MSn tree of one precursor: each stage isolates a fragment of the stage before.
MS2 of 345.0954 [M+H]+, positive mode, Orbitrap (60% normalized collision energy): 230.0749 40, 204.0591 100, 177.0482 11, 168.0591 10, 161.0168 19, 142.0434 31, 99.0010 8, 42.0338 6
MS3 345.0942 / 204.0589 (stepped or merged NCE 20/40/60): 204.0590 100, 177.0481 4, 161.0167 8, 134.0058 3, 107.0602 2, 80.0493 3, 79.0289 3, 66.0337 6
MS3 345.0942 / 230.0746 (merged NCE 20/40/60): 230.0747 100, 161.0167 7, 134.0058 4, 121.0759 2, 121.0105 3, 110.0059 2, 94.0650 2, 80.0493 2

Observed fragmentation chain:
C15H17N6S2+, minus C5H7N3S gives C10H10N3S+
C15H17N6S2+, minus C3H5N3S gives C12H12N3S+
formula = C15H16N6S2
smiles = Cc1nnc(N2CCN(c3ccc(-c4cccs4)nn3)CC2)s1
